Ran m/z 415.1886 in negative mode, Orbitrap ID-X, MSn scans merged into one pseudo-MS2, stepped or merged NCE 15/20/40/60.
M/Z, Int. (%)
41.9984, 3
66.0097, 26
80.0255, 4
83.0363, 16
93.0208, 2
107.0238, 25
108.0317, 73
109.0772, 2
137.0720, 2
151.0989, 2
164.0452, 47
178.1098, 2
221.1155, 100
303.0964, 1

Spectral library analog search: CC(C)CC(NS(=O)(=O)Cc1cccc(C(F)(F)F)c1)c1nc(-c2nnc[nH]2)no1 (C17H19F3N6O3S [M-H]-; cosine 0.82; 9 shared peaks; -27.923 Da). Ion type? [M-H]-. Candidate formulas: C15H25F5N6O2 (-0.1 ppm), C23H24N6O2 (-0.5 ppm), C18H24F4N6O (+2.7 ppm), C12H26F2N8O6 (+3.7 ppm), C17H34F2N2O3S2 (-4.8 ppm); 64 CHNOPSFCl formulas within 5 ppm. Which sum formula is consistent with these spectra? C23H24N6O2. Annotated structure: CC(C)CC(NC(=O)Cc1ccc(-c2ccccc2)cc1)c1nc(-c2ncn[nH]2)no1.
